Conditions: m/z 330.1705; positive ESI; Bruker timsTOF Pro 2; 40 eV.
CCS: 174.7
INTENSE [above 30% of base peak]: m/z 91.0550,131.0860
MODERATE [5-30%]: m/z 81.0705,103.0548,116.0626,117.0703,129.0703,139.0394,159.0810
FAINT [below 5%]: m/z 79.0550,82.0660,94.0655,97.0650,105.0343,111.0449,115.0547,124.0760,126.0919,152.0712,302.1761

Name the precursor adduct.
[M+H]+
Elemental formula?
C19H23NO4
Candidate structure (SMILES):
O=C(N1CC2COCCC2(C(=O)O)C1)C1(Cc2ccccc2)CC1
